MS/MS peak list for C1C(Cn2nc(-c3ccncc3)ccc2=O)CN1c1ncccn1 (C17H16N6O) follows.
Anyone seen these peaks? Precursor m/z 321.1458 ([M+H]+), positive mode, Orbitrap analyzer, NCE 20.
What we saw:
321.1455:100[C17H17N6O+] 226.0974:6[C13H12N3O+] 148.0866:9[C8H10N3+] 108.0554:3[C5H6N3+]
